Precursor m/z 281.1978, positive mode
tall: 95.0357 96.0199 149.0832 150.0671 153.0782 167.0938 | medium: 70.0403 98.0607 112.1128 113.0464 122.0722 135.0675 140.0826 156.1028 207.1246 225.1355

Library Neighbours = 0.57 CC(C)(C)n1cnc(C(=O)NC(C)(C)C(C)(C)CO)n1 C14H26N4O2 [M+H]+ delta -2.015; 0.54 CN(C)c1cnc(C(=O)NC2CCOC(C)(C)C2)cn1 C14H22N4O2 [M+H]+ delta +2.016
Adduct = [M+H]+
Neutral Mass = 280.1899
Candidate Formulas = C11H25FN4O3 (-1.9 ppm), C14H24N4O2 (+2.1 ppm), C11H28N4O2S (-9.9 ppm); 7 CHNOPSFCl formulas within 10 ppm
Formula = C14H24N4O2
Smiles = CC1COC(C)(C)CN1C(=O)c1ncn(C(C)(C)C)n1
Instrument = Bruker timsTOF Pro 2
Collision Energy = 40 eV
Ccs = 166.2
